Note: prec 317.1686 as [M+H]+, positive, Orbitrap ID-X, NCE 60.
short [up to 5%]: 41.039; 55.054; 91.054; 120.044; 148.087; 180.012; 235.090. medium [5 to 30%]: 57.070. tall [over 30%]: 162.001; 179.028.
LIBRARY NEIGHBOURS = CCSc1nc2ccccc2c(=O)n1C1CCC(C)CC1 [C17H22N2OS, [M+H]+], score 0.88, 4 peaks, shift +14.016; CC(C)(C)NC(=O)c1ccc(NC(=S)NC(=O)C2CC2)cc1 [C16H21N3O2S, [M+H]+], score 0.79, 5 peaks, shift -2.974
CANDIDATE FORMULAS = C10H26ClFN6S (+0.3 ppm), C18H24N2OS (+1.2 ppm), C10H20N8O4 (+1.8 ppm); 18 CHNOPSFCl formulas within 5 ppm
FORMULA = C18H24N2OS
FRAGMENTS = 179.028 C8H7N2OS+; 162.001 C8H4NOS+; 57.070 C4H9+; 41.039 C3H5+
SMILES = CCCCSc1nc2ccccc2c(=O)n1C1CCCCC1
